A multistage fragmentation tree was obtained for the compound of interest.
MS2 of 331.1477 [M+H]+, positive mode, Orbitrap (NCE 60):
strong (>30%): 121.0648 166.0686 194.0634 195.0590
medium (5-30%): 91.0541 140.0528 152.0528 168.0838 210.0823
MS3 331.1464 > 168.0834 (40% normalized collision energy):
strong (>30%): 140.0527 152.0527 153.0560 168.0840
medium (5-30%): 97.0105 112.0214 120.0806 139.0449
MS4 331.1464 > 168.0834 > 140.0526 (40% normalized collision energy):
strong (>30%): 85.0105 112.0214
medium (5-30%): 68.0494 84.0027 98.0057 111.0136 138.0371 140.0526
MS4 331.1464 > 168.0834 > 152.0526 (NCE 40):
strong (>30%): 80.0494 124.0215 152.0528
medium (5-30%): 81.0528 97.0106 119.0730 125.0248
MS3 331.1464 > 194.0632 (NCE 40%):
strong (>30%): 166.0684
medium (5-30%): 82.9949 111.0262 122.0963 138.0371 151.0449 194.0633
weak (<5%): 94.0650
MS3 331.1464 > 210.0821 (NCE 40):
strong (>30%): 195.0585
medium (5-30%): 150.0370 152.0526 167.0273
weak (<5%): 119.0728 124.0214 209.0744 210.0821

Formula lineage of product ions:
C18H23N2O2S+ -(C9H9NO2)-> C9H14NS+ -(C2H4)-> C7H10NS+
C18H23N2O2S+ -(C9H9NO2)-> C9H14NS+ -(CH4)-> C8H10NS+
C18H23N2O2S+ -(C8H11NO)-> C10H12NOS+
C18H23N2O2S+ -(C8H9O)-> C10H14N2OS+
formula	C18H22N2O2S
smiles	CCN1CCCc2cc(C(=O)NCc3cccc(OC)c3)sc21
name	7-ETHYL-N-[(3-METHOXYPHENYL)METHYL]-4H,5H,6H,7H-THIENO[2,3-B]PYRIDINE-2-CARBOXAMIDE
